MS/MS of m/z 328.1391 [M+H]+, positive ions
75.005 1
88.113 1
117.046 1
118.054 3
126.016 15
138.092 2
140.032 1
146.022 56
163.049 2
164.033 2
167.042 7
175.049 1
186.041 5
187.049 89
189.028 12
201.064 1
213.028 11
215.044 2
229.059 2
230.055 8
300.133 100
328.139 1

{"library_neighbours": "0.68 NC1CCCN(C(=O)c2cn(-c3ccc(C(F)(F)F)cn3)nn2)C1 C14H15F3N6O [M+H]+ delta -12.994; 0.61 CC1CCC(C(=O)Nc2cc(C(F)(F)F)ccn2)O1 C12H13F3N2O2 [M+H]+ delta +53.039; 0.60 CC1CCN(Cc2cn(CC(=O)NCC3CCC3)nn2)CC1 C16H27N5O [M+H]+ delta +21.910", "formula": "C14H16F3N5O", "fragments": "186.041 C8H4N5O+, 146.022 C6H3F3N+", "name": "N-(2,2-dimethylpropyl)-1-[5-(trifluoromethyl)pyridin-2-yl]-1H-1,2,3-triazole-4-carboxamide", "smiles": "CC(C)(C)CNC(=O)c1cn(-c2ccc(C(F)(F)F)cn2)nn1", "instrument": "Bruker timsTOF Pro 2", "collision_energy": "20/40/60 eV combined", "ccs": "263.2"}
